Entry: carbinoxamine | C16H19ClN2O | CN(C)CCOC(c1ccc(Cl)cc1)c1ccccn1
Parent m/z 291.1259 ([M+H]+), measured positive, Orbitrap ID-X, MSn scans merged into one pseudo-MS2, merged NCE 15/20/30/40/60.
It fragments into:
167.0729 100 C12H9N+
202.0417 98 C12H9ClN+
166.0651 27 C12H8N+
139.0542 12
291.1258 12 C16H20ClN2O+
140.0494 8
140.0620 4
113.0385 3
72.0806 3 C4H10N+
246.0677 2 C14H13ClNO+
89.0385 2 C7H5+
63.0228 2 C5H3+
